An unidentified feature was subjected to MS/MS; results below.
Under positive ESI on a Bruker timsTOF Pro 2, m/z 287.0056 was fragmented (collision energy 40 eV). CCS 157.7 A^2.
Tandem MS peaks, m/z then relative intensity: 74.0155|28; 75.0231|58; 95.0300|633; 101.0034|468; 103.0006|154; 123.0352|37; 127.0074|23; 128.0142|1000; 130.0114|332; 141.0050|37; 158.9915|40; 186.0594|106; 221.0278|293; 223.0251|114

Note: [M+H]+ assumed; M = 287.0056 - 1.0073 = 285.9983 Da.
Mass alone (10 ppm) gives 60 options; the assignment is C11H8ClFN2O2S, error +1.5 ppm, RDBE 8.
Explaining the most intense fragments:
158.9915 C6H4FO2S+, loss of C5H5ClN2
95.0300 C6H4F+, loss of C5H5ClN2O2S
75.0231 C6H3+, loss of C5H6ClFN2O2S
Matched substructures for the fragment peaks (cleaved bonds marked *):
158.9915 *S(=O)(=O)c1ccc(F)cc1
95.0300 *c1ccc(F)cc1
75.0231 *c1ccc(*)cc1
It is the C11H8ClFN2O2S compound drawn as O=S(=O)(Nc1ccc(Cl)cn1)c1ccc(F)cc1.
